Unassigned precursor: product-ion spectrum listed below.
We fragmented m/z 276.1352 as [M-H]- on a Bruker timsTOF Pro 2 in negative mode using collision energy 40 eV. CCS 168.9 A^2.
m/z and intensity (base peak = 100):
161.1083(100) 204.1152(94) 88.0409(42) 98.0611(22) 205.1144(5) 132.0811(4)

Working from [M-H]-: M = 276.1352 + 1.0073 = 277.1425 Da.
Elemental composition C14H19N3O3 (-0.6 ppm, RDBE 7), picked from 12 formulas within 10 ppm.
Which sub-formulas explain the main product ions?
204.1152 C11H14N3O-, loss of C3H4O2
161.1083 C10H13N2-, loss of C4H5NO3
132.0811 C9H10N-, loss of C5H8N2O3
98.0611 C5H8NO-, loss of C9H10N2O2
88.0409 C3H6NO2-, loss of C11H12N2O
These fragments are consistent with 3-{[1-(pyridin-2-yl)piperidin-3-yl]formamido}propanoic acid, C14H19N3O3 (O=C(O)CCNC(=O)C1CCCN(c2ccccn2)C1).
